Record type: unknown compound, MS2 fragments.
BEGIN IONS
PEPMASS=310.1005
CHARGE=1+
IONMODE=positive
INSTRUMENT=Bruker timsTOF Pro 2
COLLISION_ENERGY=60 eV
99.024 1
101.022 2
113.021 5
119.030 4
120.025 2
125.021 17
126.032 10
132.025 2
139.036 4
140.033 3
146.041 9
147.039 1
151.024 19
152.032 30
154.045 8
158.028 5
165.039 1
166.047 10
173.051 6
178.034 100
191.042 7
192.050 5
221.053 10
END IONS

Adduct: [M+H]+
Formula: C14H13F2N3O3
Groups: ester, amide, benzene ring, pyrazole, aryl fluoride
Smiles: C(C)(OC(=O)c1cc(C)n(-c2ccc(F)cc2F)n1)C(N)=O
